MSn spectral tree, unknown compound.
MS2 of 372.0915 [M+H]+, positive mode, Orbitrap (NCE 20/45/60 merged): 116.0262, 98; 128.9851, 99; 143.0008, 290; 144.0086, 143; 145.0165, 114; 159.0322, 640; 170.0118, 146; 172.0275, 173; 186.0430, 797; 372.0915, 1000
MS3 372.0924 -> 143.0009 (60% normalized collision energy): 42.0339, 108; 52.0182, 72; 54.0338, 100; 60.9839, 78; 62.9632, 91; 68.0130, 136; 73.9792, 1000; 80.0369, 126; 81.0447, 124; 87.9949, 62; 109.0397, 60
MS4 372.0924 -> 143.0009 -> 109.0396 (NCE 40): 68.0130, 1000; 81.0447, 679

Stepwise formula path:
C16H17ClF2N3O3+ -(C11H13F2NO2)-> C5H4ClN2O+
{"formula": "C16H16ClF2N3O3", "smiles": "COc1ncc(Cl)c(N2CCOC(c3ccc(OC(F)F)cc3)C2)n1"}
